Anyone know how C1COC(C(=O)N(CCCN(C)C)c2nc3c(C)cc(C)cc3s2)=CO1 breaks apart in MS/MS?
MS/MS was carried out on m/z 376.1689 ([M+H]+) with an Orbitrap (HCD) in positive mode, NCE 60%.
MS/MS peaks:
productMz=113.0228 | y=100 | label=C5H5O3+
productMz=86.0960 | y=35 | label=C5H12N+
productMz=58.0648 | y=24 | label=C3H8N+
productMz=191.0634 | y=14 | label=C10H11N2S+
productMz=219.0948 | y=9 | label=C12H15N2S+
productMz=84.0803 | y=5 | label=C5H10N+
